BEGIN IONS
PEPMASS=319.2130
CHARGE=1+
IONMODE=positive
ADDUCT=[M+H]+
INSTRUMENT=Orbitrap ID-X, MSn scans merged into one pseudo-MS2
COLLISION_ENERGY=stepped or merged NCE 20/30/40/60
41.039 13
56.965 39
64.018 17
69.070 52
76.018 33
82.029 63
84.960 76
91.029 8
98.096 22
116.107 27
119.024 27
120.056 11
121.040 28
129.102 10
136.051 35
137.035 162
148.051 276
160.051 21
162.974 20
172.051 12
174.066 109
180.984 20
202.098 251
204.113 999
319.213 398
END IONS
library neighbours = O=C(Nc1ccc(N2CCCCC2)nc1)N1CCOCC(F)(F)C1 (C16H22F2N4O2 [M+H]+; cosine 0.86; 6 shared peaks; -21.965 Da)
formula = C17H26N4O2
fragments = 204.113 C11H14N3O+; 202.098 C11H12N3O+; 174.066 C9H8N3O+; 148.051 C7H6N3O+; 136.051 C6H6N3O+; 82.029 C4H4NO+; 76.018 C5H2N+; 69.070 C5H9+
groups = alcohol; urea; pyridine; piperidine; pyrrolidine
smiles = CCC1(O)CCN(C(=O)Nc2ccc(N3CCCCC3)nc2)C1
